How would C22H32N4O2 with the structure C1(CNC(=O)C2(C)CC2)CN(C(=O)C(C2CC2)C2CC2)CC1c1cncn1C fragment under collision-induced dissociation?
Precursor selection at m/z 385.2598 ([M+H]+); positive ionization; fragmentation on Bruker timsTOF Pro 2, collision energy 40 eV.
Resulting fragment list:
83.050,"29" 93.071,"6" 95.086,"32" 123.087,"4" 135.092,"15" 147.092,"22" 164.119,"5" 178.099,"22" 190.098,"20" 220.145,"6" 234.161,"27" 246.161,"8" 263.187,"100" 289.167,"48" 357.266,"14" 385.261,"10"
Collision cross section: 201.4
